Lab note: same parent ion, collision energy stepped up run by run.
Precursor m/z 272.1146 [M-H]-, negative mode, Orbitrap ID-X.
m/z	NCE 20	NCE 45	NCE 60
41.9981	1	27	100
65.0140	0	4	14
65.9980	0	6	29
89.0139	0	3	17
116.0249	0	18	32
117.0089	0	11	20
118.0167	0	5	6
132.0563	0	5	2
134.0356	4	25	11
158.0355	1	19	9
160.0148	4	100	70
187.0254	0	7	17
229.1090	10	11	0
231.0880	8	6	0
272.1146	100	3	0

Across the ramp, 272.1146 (C13H14N5O2-) is the base peak at the low end and 41.9981 (CNO-) at the high end.
formula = C13H15N5O2
smiles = Cc1noc(-c2ccc(NC(=O)N3CCCC3)cn2)n1
